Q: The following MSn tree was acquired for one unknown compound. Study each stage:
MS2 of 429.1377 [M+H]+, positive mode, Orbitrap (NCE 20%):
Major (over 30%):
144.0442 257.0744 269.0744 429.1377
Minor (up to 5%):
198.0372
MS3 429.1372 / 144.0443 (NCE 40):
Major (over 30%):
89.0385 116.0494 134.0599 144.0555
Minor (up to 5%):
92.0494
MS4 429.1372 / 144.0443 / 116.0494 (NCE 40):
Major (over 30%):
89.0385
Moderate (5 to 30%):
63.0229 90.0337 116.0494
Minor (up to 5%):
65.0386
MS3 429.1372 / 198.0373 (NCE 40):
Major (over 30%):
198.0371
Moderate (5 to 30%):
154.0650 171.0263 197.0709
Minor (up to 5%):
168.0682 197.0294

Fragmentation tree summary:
C24H21N4O2S+, minus C15H15N3OS gives C9H6NO+, minus CO gives C8H6N+
C24H21N4O2S+, minus C12H13N3O2 gives C12H8NS+
FORMULA: C24H20N4O2S
SMILES: CCN1C(=O)c2cccnc2Sc2cc(CNC(=O)c3cccc4[nH]ccc34)ccc21
NAME: N-[(6-ETHYL-5-OXO-5,6-DIHYDROPYRIDO[2,3-B][1,5]BENZOTHIAZEPIN-9-YL)METHYL]-1H-INDOLE-4-CARBOXAMIDE
